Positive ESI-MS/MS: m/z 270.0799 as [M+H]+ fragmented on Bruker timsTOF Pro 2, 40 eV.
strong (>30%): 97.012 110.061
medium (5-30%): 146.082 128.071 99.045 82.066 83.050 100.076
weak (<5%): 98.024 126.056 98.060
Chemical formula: C12H15NO4S. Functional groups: carboxylic acid, amide, alcohol, piperidine, thiophene. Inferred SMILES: O=C(Cc1ccsc1)N1CCC(O)(C(=O)O)CC1.
